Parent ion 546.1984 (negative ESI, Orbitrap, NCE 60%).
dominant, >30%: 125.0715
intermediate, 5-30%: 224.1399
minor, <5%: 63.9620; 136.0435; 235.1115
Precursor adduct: [M+Cl]-
Determine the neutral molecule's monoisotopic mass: 511.2287
Which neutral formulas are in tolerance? C22H36ClF6NO3 (+0.4 ppm), C23H37N5O4S2 (+0.6 ppm), C28H35Cl2N5 (+4.0 ppm), C29H32F3N3S (+4.1 ppm); 138 CHNOPSFCl formulas within 5 ppm
Molecular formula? C23H37N5O4S2
To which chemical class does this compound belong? Benzene and substituted derivatives
Annotated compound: Litronesib
Output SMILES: CCNCCS(=O)(=O)NCC1(c2ccccc2)SC(NC(=O)C(C)(C)C)=NN1C(=O)C(C)(C)C
